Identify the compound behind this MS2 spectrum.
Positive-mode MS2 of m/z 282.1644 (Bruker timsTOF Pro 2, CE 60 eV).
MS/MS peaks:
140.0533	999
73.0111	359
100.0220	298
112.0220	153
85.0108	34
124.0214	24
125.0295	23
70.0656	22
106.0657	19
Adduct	[M+H]+
Formula	C14H23N3OS
Smiles	Cc1cnc(C(C)(C)NCC(=O)NC2CCCC2)s1
Name	N-cyclopentyl-2-{[2-(5-methyl-1,3-thiazol-2-yl)propan-2-yl]amino}acetamide
